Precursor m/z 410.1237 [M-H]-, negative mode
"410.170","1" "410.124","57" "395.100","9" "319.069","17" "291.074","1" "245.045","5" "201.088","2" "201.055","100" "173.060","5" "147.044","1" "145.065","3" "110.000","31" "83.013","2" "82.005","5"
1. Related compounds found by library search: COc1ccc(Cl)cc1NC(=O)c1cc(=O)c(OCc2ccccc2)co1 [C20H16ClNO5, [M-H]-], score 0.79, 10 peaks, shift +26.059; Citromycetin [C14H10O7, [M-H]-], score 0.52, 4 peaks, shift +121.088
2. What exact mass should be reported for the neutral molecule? 411.1318
3. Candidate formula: C22H21NO7
4. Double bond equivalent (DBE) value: 13
5. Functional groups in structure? amide; methoxy; benzene ring
6. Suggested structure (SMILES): COc1cc(NC(=O)c2cc(=O)c(OCc3ccccc3)co2)cc(OC)c1OC
7. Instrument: Orbitrap ID-X
8. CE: NCE 20%
